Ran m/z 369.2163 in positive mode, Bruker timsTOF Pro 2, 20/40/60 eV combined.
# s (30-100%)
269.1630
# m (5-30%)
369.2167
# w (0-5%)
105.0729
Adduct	[M+Na]+
Candidate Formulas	C20H30N2O3 (+4.1 ppm), C15H28F2N6O (-6.3 ppm), C13H27FN8O2 (+8.6 ppm); 20 CHNOPSFCl formulas within 10 ppm
Formula	C20H30N2O3
Fragments	269.1630 C15H22N2NaO+
Smiles	CC1CC(c2ccc(C)cc2)CN1C(=O)CN(C)C(=O)OC(C)(C)C
